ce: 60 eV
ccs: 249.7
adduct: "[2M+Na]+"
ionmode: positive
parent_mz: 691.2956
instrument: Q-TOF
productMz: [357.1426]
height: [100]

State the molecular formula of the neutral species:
C17H22N2O5
Which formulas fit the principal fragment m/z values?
357.1426 C17H22N2NaO5+
Does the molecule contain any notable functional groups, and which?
ester, amide, lactam, methoxy, benzene ring
Can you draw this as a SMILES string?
c1cccc2c1OCC(=O)N2CCC(=O)N(C)C(C)(C)C(=O)OC
